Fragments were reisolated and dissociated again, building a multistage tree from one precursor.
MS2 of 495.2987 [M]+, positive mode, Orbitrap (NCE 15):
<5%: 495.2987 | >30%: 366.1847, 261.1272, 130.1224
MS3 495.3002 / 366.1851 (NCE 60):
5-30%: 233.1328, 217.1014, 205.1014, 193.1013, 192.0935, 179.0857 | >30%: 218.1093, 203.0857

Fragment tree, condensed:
C33H39N2O2+, minus C7H15NO gives C26H24NO+
Q: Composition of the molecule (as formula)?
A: C33H39N2O2+
Q: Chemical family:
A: Benzene and substituted derivatives / Anilides
Q: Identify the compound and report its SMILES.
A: Cc1ccc(-c2ccc3c(c2)C=C(C(=O)Nc2ccc(C[N+](C)(C)C4CCOCC4)cc2)CCC3)cc1
